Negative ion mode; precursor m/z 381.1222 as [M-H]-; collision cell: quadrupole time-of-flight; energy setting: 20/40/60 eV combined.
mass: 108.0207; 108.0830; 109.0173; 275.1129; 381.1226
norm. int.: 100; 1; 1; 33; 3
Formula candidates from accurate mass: C14H21F3N4O3S (+2.2 ppm), C19H26O4S2 (+5.8 ppm), C18H24Cl2N4O (-8.5 ppm), C12H20F6N4OS (+8.6 ppm); 130 CHNOPSFCl formulas within 10 ppm. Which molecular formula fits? C14H21F3N4O3S. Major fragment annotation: 275.1129 C11H14F3N4O-; 108.0207 C4H2N3O-. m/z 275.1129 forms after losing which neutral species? C3H6O2S. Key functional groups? sulfone, urea, pyrrolidine, pyrazole, trifluoromethyl. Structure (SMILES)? CC1(C)C(C(F)(F)F)CCN1C(=O)Nc1ccn(CCS(C)(=O)=O)n1.
